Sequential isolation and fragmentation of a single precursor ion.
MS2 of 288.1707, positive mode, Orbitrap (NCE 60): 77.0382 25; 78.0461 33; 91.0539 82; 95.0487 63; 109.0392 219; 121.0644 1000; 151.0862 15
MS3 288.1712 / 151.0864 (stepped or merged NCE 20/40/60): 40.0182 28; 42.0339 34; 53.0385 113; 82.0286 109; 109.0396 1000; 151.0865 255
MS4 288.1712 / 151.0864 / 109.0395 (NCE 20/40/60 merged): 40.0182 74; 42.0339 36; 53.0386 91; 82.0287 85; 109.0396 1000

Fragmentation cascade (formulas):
C16H22N3O2+, minus C8H11NO gives C8H11N2O+, minus C3H6 gives C5H5N2O+
What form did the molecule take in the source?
[M+H]+
So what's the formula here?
C16H21N3O2
Suggested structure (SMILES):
COc1ccc(CNC(=O)c2cnn(C(C)C)c2C)cc1
